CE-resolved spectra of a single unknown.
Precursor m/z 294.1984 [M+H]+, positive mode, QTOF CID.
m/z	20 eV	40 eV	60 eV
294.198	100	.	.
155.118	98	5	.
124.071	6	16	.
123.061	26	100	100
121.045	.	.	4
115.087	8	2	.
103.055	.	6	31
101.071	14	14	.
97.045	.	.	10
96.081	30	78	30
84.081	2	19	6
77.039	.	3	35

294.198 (C16H25FN3O+) rules the low-energy spectrum, and 123.061 (C8H8F+) rules the high-energy one.
{"fragments": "155.118 C8H15N2O+, 123.061 C8H8F+, 103.055 C8H7+, 101.071 C4H9N2O+, 96.081 C6H10N+, 84.081 C5H10N+, 77.039 C6H5+", "formula": "C16H24FN3O", "smiles": "CNC(=O)CN1CCC(NCc2ccc(F)c(C)c2)CC1"}
